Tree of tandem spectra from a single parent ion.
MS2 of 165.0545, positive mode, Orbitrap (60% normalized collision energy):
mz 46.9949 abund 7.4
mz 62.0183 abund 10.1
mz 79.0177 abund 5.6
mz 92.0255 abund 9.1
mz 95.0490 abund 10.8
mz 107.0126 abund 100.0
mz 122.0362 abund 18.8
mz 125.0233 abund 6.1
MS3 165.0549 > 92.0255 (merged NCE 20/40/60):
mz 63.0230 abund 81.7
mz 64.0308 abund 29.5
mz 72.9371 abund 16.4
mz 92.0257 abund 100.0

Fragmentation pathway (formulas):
C9H9O3+ -(C3H5O2)-> C6H4O+
Which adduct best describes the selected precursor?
[M+H-H2O]+
Which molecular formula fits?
C9H10O4
NP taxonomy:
Shikimates and Phenylpropanoids > Phenolic acids (C6-C1)
Any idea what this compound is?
2,6-DIMETHOXYBENZOIC ACID
What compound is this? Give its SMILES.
COc1cccc(OC)c1C(=O)O
Known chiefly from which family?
Hypoxidaceae
